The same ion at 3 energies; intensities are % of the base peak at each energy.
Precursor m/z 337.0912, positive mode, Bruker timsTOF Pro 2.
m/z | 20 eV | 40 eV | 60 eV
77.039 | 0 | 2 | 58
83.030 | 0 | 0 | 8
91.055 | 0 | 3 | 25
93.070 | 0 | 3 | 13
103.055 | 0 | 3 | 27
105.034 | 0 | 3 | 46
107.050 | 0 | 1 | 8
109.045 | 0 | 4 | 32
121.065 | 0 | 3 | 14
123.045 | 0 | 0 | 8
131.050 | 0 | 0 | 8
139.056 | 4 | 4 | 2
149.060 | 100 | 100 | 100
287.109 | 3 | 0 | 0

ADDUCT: [M+H]+
FRAGMENTS: 109.045 C7H6F+, 105.034 C7H5O+, 93.070 C7H9+, 91.055 C7H7+, 77.039 C6H5+
FORMULA: C17H17FO4S
SMILES: COc1ccc(F)cc1CS(=O)Cc1cccc2c1OCCO2
